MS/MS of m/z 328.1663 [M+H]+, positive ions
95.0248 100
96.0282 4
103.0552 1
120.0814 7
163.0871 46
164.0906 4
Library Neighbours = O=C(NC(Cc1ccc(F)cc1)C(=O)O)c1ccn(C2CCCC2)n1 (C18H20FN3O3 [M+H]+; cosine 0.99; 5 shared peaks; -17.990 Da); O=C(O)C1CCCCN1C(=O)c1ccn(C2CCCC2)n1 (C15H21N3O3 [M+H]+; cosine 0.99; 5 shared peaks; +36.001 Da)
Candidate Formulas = C18H21N3O3 (+2.2 ppm), C13H19F2N7O (-8.8 ppm), C15H22F5NO (-9.6 ppm); 36 CHNOPSFCl formulas within 10 ppm
Formula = C18H21N3O3
Fragments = 163.0871 C9H11N2O+, 120.0814 C8H10N+, 95.0248 C4H3N2O+
Smiles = O=C(NC(Cc1ccccc1)C(=O)O)c1ccn(C2CCCC2)n1
Name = 2-[(1-cyclopentyl-1H-pyrazol-3-yl)formamido]-3-phenylpropanoic acid
Instrument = Bruker timsTOF Pro 2
Collision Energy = 40 eV
Ccs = 178.7
